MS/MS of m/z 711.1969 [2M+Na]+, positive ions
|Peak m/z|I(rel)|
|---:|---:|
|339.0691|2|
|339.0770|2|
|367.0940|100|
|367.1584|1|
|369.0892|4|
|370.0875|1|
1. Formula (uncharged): C17H17ClN4O2
2. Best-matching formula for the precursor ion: C34H34Cl2N8NaO4+
3. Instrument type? Bruker timsTOF Pro 2
4. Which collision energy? 60 eV
5. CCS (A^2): 245.0
